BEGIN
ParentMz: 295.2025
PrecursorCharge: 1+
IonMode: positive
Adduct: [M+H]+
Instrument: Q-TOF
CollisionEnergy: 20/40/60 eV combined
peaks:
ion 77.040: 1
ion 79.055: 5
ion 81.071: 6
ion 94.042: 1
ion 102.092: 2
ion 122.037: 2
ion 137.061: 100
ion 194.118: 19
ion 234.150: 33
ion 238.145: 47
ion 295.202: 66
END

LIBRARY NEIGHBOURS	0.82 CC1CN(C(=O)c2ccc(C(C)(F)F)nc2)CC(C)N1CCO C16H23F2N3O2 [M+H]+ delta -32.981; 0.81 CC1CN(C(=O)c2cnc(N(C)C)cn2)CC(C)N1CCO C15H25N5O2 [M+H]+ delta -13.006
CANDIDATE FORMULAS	C13H27FN2O4 (-0.9 ppm), C16H26N2O3 (+3.0 ppm), C14H23FN6 (-5.4 ppm); 14 CHNOPSFCl formulas within 10 ppm
FORMULA	C16H26N2O3
GROUPS	amide; alcohol; tertiary amine; piperazine; furan
NAME	2-[(2R,6S)-4-(5-ethyl-4-methylfuran-2-carbonyl)-2,6-dimethylpiperazin-1-yl]ethan-1-ol
SMILES	CCc1oc(C(=O)N2CC(C)N(CCO)C(C)C2)cc1C
